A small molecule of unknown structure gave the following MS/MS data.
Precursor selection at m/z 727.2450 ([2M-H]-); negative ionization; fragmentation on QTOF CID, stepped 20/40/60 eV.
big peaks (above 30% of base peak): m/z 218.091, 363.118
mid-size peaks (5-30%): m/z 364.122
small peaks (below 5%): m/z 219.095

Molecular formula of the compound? C16H15F3N6O. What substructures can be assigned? amide; piperidine; pyrazole; pyrimidine; trifluoromethyl. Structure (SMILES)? O=C(c1cnn2cccnc12)N1CCCC(c2cc(C(F)(F)F)[nH]n2)C1.
